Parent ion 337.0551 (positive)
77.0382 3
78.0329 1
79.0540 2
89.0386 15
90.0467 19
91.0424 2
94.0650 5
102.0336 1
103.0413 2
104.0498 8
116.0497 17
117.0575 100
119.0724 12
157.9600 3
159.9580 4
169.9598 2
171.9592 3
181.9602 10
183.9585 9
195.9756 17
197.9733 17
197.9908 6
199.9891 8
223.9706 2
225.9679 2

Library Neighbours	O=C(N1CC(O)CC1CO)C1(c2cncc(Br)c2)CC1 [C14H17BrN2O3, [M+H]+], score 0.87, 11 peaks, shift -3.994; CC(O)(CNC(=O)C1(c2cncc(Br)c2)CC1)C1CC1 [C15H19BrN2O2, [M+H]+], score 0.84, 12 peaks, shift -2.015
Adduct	[M+H]+
Formula	C15H17BrN2O2
Fragments	195.9756 C8H7BrN+; 181.9602 C7H5BrN+; 119.0724 C8H9N+; 117.0575 C8H7N+; 116.0497 C8H6N+
Smiles	O=C(N1CC(O)C2(CC2)C1)C1(c2cncc(Br)c2)CC1
Instrument	Bruker timsTOF Pro 2
Collision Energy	60 eV
Ccs	172.8
